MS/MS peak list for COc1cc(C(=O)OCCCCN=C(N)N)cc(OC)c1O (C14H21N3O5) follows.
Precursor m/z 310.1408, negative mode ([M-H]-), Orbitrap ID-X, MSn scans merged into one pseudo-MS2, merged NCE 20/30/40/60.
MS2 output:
310.139 / 999 = C14H20N3O5-, 280.093 / 886 = C12H14N3O5-, 295.116 / 736 = C13H17N3O5-, 95.014 / 463, 139.003 / 289, 137.024 / 186 = C7H5O3-, 166.998 / 141, 123.009 / 138, 121.029 / 138 = C7H5O2-, 153.055 / 132 = C8H9O3-, 138.032 / 117 = C7H6O3-, 197.045 / 107 = C9H9O5-, 65.003 / 95 = C4HO-, 181.014 / 79 = C8H5O5-, 94.006 / 66, 78.011 / 57, 182.022 / 42, 122.001 / 42, 263.066 / 40 = C12H11N2O5-, 120.993 / 36
